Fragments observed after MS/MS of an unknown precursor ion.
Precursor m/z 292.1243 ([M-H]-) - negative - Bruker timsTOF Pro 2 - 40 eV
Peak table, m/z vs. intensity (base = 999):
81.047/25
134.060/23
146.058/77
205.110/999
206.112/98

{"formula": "C13H19N5OS", "rdbe": "7", "smiles": "CCc1nsc(NC2CCCOC2c2cnn(C)c2)n1"}
